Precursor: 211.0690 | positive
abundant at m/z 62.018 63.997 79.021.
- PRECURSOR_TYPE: [M+Na]+
- Candidate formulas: C7H12N2O4 (+0.4 ppm)
- Elemental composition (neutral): C7H12N2O4
- Instrument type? Orbitrap ID-X
- Which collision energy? 60% (normalized)
